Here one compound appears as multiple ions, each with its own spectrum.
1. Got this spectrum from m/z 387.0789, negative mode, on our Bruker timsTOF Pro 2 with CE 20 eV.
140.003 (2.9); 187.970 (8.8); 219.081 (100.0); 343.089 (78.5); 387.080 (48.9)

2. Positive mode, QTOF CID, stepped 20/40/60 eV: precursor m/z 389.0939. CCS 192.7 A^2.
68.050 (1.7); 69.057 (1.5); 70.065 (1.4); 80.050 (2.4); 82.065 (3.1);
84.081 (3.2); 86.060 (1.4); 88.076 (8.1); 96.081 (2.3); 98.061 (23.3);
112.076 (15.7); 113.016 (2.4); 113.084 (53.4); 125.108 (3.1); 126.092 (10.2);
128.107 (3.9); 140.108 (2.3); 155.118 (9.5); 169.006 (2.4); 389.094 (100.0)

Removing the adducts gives 388.0862 from 387.0789 as [M-H]-; 388.0866 from 389.0939 as [M+H]+.
{"formula": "C16H21ClN2O5S", "fragments": "from the [M+H]+ precursor, 155.118 C8H15N2O+, 126.092 C7H12NO+, 113.084 C6H11NO+, 112.076 C6H10NO+, 98.061 C5H8NO+", "smiles": "Cc1c(C(=O)O)cc(Cl)cc1S(=O)(=O)N1CCC2OCCN(C)C2C1"}
